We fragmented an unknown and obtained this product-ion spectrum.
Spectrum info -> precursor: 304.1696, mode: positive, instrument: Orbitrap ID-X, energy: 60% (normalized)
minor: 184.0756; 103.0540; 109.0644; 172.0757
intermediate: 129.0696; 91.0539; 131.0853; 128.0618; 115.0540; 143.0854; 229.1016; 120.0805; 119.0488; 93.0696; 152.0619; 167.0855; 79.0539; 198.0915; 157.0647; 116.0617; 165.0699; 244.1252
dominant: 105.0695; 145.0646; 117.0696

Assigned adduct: [M+H]+. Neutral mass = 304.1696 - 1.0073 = 303.1623 Da.
Got 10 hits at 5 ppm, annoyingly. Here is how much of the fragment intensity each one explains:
C21H21NO 0.0 ppm, 100%
C11H19F2N7O +1.3 ppm, 73%
C18H22FNO2 -3.7 ppm, 99%
Given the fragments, C21H21NO is the most plausible formula (0.0 ppm; RDBE 12).
Interpretation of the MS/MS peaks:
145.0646 C10H9O+, loss of C11H13N
131.0853 C10H11+, loss of C11H11NO
129.0696 C10H9+, loss of C11H13NO
117.0696 C9H9+, loss of C12H13NO
91.0539 C7H7+, loss of C14H15NO; benzyl/tropylium
Identification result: Ubiquitin Isopeptidase Inhibitor II, F6 (C21H21NO) with SMILES Cc1ccc(C=C2CNCC(=Cc3ccc(C)cc3)C2=O)cc1.
